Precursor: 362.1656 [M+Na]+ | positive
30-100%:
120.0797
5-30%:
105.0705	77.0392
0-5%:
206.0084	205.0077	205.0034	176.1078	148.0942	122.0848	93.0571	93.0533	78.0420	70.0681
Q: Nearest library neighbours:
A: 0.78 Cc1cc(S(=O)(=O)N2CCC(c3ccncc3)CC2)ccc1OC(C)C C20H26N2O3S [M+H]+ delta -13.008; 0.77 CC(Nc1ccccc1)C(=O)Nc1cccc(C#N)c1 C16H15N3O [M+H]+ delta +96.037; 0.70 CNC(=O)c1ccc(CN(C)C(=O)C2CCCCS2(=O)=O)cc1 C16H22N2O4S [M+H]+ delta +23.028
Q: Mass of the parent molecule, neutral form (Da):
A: 339.1758
Q: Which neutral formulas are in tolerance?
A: C18H27FNO2P (+0.1 ppm), C17H23F2N3O2 (+1.6 ppm), C22H26ClN (+3.0 ppm), C12H24ClF2N7 (+4.1 ppm); 32 CHNOPSFCl formulas within 10 ppm
Q: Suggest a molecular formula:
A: C17H23F2N3O2
Q: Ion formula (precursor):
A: C17H23F2N3NaO2+
Q: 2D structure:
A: c1cc(NC(=O)CC)ccc1C(C)NC(=O)N(CC(F)F)C1CC1
Q: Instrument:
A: Bruker timsTOF Pro 2
Q: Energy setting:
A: 60 eV
Q: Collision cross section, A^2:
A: 176.7
